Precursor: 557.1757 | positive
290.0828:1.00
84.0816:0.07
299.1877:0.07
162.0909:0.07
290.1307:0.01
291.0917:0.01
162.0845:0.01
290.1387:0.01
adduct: [2M+Na]+
neutral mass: 267.0929
formula: C13H17NO3S
diagnostic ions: 84.0816 = tetrahydropyridinium (piperidine type)
smiles: O=C(O)CCC1CCCCN1C(=O)c1cccs1
instrument: Bruker timsTOF Pro 2
collision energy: 60 eV
ccs: 224.0
